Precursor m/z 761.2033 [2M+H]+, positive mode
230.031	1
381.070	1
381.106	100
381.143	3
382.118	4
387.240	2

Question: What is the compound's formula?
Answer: C16H20N4O3S2
Question: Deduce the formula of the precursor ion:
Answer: C32H41N8O6S4+
Question: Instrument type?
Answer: Bruker timsTOF Pro 2
Question: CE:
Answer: 20 eV
Question: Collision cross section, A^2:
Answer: 253.1
